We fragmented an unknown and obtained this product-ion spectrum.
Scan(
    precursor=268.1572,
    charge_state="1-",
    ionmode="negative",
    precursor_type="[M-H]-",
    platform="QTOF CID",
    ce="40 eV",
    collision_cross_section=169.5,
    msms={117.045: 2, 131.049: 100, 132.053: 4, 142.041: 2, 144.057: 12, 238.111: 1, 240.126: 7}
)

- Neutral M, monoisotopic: 269.1640
- Best-matching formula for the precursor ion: C15H18N5-
- MS2 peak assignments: 240.126 C13H14N5-, 144.057 C8H6N3-, 131.049 C7H5N3-
- How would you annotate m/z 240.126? C13H14N5-
- Which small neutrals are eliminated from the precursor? C2H4 (ethylene) to 240.126
- Which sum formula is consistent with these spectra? C15H19N5
- Functional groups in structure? aniline nitrogen, benzene ring, imidazole, pyrazole
- Canonical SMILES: CCn1c(NCc2cc(C)nn2C)nc2ccccc21
